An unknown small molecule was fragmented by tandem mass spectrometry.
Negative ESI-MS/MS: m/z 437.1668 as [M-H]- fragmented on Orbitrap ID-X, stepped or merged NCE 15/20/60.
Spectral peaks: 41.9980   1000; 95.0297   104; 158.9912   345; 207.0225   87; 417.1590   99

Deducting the [M-H]- adduct from the precursor gives 437.1668 + 1.0073 = 438.1741 Da.
Mass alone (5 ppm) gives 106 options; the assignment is C20H27FN4O4S, error +0.8 ppm, RDBE 9.
Top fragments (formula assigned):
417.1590 C20H25N4O4S-, loss of hydrogen fluoride (FH)
207.0225 C9H7N2O2S-, loss of C11H19FN2O2
95.0297 C6H4F-, loss of C14H22N4O4S
41.9980 CNO-, loss of C19H26FN3O3S; cyanate
Suggested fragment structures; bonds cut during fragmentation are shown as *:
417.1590 *c1ccc(S(=O)(=O)CCc2noc(C(=O)NCCCN3CCCC(C)C3)n2)cc1
95.0297 *c1ccc(F)cc1
The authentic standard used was 3-[2-(4-FLUOROBENZENESULFONYL)ETHYL]-N-[3-(3-METHYLPIPERIDIN-1-YL)PROPYL]-1,2,4-OXADIAZOLE-5-CARBOXAMIDE, C20H27FN4O4S, SMILES CC1CCCN(CCCNC(=O)c2nc(CCS(=O)(=O)c3ccc(F)cc3)no2)C1.
